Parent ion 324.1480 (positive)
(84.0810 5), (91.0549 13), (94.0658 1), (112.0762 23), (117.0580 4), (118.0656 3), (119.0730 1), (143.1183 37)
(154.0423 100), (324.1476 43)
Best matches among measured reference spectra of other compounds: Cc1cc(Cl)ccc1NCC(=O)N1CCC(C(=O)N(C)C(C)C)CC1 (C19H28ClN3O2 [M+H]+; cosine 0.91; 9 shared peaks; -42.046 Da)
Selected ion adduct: [M+H]+
Monoisotopic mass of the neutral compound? 323.1401
Anyone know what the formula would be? C16H22ClN3O2
Note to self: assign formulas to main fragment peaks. 154.0423 C8H9ClN+, 143.1183 C7H15N2O+, 112.0762 C6H10NO+
Predicted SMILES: CNC(=O)C1CCN(C(=O)CNc2c(C)cccc2Cl)CC1
Which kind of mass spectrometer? Bruker timsTOF Pro 2
Which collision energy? 20/40/60 eV combined
CCS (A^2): 170.8
